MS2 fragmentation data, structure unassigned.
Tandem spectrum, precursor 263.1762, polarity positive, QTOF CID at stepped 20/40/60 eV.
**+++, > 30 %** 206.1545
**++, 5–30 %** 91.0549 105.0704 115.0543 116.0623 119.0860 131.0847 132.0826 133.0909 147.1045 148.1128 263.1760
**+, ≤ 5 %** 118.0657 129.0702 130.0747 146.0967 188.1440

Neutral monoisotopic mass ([M+H]+): 263.1762 - 1.0073 = 262.1689 Da
10 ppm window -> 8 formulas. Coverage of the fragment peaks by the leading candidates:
C12H23FN2O3 -1.3 ppm, 6%
C15H22N2O2 +3.0 ppm, 85%
C10H23ClN6 +6.3 ppm, 43%
C8H19FN8O +8.9 ppm, 77%
Peak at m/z 130.0747: consistent with C5H10N2O2+ from C15H22N2O2, impossible for C8H19FN8O.
Best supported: C15H22N2O2, mass error +3.0 ppm, RDBE 6.
Sub-formulas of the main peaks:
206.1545 C13H20NO+, loss of C2H3NO
148.1128 C10H14N+, loss of C5H9NO2
147.1045 C10H13N+, loss of C5H10NO2
133.0909 C9H11N+, loss of C6H12NO2
132.0826 C9H10N+, loss of C6H13NO2
131.0847 C10H11+, loss of C5H12N2O2
119.0860 C9H11+, loss of C6H12N2O2
116.0623 C9H8+, loss of C6H15N2O2
91.0549 C7H7+, loss of C8H16N2O2; benzyl/tropylium
Annotated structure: 2-(2,5-dimethylphenyl)-N,5-dimethylmorpholine-4-carboxamide (C15H22N2O2), CNC(=O)N1CC(c2cc(C)ccc2C)OCC1C
